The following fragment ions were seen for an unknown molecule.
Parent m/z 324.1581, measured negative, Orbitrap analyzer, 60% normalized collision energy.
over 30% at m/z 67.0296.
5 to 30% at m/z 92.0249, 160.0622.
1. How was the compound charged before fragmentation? [M-H]-
2. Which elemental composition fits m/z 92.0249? C4H2N3-
3. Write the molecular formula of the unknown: C16H19N7O
4. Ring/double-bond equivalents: 11
5. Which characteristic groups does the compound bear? alcohol; imidazole; pyrazole; pyrimidine
6. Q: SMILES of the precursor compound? OC1CC(Cn2cccn2)CC1Nc1nccc(-n2ccnc2)n1
